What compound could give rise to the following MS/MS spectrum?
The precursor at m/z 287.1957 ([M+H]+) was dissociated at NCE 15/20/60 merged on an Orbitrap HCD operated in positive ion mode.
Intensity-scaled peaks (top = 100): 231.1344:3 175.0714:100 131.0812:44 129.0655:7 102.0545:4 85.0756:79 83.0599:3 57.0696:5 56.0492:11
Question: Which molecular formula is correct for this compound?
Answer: C14H26N2O4
Question: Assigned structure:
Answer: CC(C)(C)OC(=O)C1CN(C(=O)OC(C)(C)C)CCN1
